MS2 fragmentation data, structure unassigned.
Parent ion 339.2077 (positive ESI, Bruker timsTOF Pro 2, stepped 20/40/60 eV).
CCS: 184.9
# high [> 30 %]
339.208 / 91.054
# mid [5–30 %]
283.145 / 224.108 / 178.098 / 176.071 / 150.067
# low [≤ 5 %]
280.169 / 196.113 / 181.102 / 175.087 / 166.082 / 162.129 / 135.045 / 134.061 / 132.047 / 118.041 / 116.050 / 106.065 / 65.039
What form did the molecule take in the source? [M+H]+. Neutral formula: C21H26N2O2. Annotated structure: CCC(C)N(Cc1ccccc1)C(=O)c1ccc(CNC(C)=O)cc1.
